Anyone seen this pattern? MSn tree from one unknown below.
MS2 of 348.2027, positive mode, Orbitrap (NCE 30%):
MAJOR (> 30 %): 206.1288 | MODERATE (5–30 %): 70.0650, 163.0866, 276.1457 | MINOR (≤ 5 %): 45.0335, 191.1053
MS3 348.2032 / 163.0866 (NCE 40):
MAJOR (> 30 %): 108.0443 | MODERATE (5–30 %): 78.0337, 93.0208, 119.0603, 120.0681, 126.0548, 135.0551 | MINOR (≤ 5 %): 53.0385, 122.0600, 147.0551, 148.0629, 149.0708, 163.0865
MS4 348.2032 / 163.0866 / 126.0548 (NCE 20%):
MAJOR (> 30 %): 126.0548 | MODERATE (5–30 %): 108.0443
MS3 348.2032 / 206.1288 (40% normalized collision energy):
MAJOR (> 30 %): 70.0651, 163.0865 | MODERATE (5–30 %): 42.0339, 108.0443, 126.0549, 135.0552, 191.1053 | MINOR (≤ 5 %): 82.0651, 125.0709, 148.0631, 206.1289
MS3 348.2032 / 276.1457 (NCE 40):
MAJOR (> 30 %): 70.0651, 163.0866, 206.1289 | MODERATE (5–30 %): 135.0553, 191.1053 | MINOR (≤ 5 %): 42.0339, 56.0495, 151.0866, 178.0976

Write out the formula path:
C17H26N5O3+, minus C8H15N3O2 gives C9H11N2O+
C17H26N5O3+, minus C6H10N2O2 gives C11H16N3O+
C17H26N5O3+, minus C4H8O gives C13H18N5O2+
1. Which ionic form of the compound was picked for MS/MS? [M+H]+
2. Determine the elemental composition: C17H25N5O3
3. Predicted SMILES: CCOC(C)c1noc(CN2CCN(c3cncc(OC)c3)CC2)n1
